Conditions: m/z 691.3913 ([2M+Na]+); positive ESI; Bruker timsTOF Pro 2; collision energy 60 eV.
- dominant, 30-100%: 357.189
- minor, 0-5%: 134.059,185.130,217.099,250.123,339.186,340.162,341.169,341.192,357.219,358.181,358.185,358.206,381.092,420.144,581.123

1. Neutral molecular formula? C17H26N4O3
2. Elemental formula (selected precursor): C34H52N8NaO6+
3. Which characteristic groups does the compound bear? amide; piperidine; pyrazole
4. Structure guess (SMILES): CC(OC1CCCC1)C(=O)N1CCCC(c2cc(C(N)=O)[nH]n2)C1
